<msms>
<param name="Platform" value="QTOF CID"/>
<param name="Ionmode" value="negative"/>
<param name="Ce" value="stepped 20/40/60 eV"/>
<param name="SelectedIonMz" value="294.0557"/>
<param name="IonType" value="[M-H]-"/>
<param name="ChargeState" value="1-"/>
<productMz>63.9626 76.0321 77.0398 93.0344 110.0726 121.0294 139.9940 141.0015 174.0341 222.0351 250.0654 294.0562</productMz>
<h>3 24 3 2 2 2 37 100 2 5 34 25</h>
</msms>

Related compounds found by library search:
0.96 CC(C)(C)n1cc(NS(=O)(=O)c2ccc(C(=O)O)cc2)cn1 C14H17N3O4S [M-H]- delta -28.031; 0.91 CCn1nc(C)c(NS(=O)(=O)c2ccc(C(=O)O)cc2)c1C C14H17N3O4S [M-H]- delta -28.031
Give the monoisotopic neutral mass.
295.0627
What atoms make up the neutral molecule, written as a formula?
C12H13N3O4S
Annotated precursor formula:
C12H12N3O4S-
Which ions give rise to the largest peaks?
250.0654 C11H12N3O2S-; 222.0351 C9H8N3O2S-; 141.0015 C6H5O2S-; 139.9940 C4H2N3OS-; 76.0321 C6H4-
Identify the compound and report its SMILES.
c1(C(=O)O)ccc(S(=O)(=O)Nc2cnn(CC)c2)cc1
